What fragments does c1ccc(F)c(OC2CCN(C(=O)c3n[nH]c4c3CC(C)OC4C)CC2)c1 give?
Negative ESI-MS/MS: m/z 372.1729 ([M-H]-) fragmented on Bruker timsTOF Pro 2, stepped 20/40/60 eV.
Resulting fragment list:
strong (>30%): 111.025 260.140 372.172
medium (5-30%): 216.115 326.151
weak (<5%): 91.019 173.072
